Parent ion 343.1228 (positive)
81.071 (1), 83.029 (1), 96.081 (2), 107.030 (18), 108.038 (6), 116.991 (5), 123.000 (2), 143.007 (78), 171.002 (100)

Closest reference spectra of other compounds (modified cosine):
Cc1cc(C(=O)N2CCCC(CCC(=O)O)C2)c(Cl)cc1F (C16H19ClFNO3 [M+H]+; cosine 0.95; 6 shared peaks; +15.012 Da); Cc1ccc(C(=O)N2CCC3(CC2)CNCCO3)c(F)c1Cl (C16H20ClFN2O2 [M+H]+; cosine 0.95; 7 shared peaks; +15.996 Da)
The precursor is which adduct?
[M+H]+
Candidate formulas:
C16H20ClFN2O3 (+2.6 ppm), C9H22N6O4S2 (+3.3 ppm), C14H17ClF2N6 (-4.7 ppm), C11H20F2N4O4S (-5.3 ppm); 78 CHNOPSFCl formulas within 10 ppm
State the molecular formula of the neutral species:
C16H20ClFN2O3
Assigned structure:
CNC(=O)CC1(O)CCCN(C(=O)c2ccc(C)c(Cl)c2F)C1
Which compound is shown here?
2-[1-(3-chloro-2-fluoro-4-methylbenzoyl)-3-hydroxypiperidin-3-yl]-N-methylacetamide
Instrument:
Bruker timsTOF Pro 2
Which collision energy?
60 eV
Collision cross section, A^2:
257.8
